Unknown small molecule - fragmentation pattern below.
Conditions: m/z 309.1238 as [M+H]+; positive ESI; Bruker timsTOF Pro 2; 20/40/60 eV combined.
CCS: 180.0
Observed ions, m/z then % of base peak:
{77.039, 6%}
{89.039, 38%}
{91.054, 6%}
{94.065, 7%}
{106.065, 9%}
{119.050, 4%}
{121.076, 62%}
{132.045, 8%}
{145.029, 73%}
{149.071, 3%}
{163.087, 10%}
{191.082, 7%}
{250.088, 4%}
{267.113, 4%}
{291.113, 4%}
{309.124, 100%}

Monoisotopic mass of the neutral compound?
308.1161
Parent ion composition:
C18H17N2O3+
What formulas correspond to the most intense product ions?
191.082 C10H11N2O2+, 163.087 C9H11N2O+, 145.029 C9H5O2+, 132.045 C8H6NO+, 121.076 C7H9N2+, 106.065 C7H8N+, 89.039 C7H5+, 77.039 C6H5+
Propose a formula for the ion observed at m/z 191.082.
C10H11N2O2+
What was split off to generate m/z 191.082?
C8H6O
Fingerprint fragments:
77.039 = phenyl
MolecularFormula:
C18H16N2O3
Ring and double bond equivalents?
12
Which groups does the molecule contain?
amide; benzene ring; furan
Structure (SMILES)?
c1cc(NC(=O)c2cc3ccccc3o2)cc(C)c1NC(C)=O
